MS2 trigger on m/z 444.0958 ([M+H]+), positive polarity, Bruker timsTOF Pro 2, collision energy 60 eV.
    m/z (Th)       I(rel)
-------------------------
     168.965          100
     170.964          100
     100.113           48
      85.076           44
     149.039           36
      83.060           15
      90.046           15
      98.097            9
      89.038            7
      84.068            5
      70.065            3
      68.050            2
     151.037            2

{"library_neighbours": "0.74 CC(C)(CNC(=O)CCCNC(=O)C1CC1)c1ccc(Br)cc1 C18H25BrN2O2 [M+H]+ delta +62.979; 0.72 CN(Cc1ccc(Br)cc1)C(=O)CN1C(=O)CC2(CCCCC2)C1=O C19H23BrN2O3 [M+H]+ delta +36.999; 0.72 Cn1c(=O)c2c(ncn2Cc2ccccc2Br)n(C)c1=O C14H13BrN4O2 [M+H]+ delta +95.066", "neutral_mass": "443.0878", "formula": "C18H26BrN3O3S", "precursor_ion": "C18H27BrN3O3S+", "fragments": "168.965 C7H6Br+; 100.113 C6H14N+; 90.046 C7H6+; 85.076 C4H9N2+; 83.060 C4H7N2+", "groups": "amide, sulfonamide, benzene ring, piperazine, aryl bromide", "smiles": "O=C(Cc1ccc(Br)cc1)N1CCN(S(=O)(=O)N2CCCCCC2)CC1"}
